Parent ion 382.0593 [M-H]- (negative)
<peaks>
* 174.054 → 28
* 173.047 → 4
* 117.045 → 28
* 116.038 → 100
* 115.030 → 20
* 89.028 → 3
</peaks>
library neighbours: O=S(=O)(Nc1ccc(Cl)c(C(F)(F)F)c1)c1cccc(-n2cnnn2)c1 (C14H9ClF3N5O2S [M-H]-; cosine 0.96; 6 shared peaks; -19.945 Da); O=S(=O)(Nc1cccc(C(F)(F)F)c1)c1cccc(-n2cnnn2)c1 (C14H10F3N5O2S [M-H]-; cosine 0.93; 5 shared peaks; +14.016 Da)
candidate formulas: C15H12F3N5O2S (+0.5 ppm), C15H10ClN9O2 (+5.2 ppm), C16H21Cl2F2NOS (-6.1 ppm); 166 CHNOPSFCl formulas within 10 ppm
formula: C15H12F3N5O2S
precursor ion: C15H11F3N5O2S-
fragments: 174.054 C8H7F3N-
smiles: Cc1ccc(NS(=O)(=O)c2cccc(-n3cnnn3)c2)cc1C(F)(F)F
instrument: Bruker timsTOF Pro 2
collision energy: 60 eV
ccs: 179.1
